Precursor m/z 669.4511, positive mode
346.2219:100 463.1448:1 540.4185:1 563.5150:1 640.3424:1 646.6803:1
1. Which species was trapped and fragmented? [2M+Na]+
2. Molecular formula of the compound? C16H29N5O2
3. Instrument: Bruker timsTOF Pro 2
4. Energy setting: stepped 20/40/60 eV
5. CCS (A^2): 264.6
